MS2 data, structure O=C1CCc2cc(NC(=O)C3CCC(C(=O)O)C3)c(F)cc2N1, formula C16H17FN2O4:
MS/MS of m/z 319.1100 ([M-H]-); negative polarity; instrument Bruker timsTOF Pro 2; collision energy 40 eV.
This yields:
High, above 30% of base peak: 179.0625,213.0676,255.1143 | Mid, 5-30%: 151.0316,178.0554 | Low, below 5%: 159.0562,175.0514,176.0577,177.0669,180.0708,187.0519,201.0679,213.1040,226.0742,253.0974,299.1035
